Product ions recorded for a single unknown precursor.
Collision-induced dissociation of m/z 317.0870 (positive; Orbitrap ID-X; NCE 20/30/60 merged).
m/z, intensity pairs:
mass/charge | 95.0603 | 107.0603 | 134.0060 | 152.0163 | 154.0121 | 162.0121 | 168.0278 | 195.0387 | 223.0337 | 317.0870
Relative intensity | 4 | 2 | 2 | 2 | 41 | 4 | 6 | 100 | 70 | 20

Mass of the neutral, [M+H]+ basis: 317.0870 - 1.0073 = 316.0797 Da
Formula: C15H13FN4OS, +1.0 ppm, RDBE 11 (one of 30 candidates at 5 ppm).
Fragments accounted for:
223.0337 C10H8FN2OS+, loss of C5H6N2
195.0387 C9H8FN2S+, loss of C6H6N2O
154.0121 C7H5FNS+, loss of C8H9N3O
95.0603 C5H7N2+, loss of C10H7FN2OS
Explained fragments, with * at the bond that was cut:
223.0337 *C(=O)CN(C)c1nc2c(F)cccc2s1
195.0387 *CN(C)c1nc2c(F)cccc2s1
154.0121 *c1nc2c(F)cccc2s1
95.0603 *Nc1cccnc1
Note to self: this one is CN(CC(=O)Nc1cccnc1)c1nc2c(F)cccc2s1, C15H13FN4OS.
